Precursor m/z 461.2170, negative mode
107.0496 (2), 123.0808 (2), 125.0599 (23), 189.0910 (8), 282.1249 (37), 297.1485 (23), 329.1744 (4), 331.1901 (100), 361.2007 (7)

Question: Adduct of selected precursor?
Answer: [M-H]-
Question: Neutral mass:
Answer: 462.2254
Question: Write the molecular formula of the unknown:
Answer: C25H34O8
Question: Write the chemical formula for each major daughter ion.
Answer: 331.1901 C20H27O4-; 297.1485 C19H21O3-; 282.1249 C18H18O3-; 189.0910 C12H13O2-; 125.0599 C7H9O2-
Question: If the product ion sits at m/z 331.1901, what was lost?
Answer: C5H6O4
Question: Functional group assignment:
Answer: carboxylic acid; ester; ketone; alcohol; steroid-type tetracycle
Question: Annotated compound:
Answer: hydrocortisone hemisuccinate
Question: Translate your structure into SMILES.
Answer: CC12CCC(=O)C=C1CCC1C2C(O)CC2(C)C1CCC2(O)C(=O)COC(=O)CCC(=O)O
Question: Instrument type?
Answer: Orbitrap ID-X
Question: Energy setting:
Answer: stepped or merged NCE 15/20/60
